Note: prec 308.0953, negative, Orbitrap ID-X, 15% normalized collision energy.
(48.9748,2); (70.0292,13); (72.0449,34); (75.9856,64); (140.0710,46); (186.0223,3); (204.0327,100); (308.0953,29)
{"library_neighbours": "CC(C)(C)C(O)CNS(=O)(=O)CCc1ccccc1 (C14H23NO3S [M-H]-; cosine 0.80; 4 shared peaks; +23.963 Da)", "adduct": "[M-H]-", "formula": "C15H19NO4S", "fragments": "204.0327 C7H10NO4S-; 140.0710 C7H10NO2-; 75.9856 CH2NOS-", "smiles": "CC(O)(CNS(=O)(=O)CCc1ccccc1)c1ccco1"}
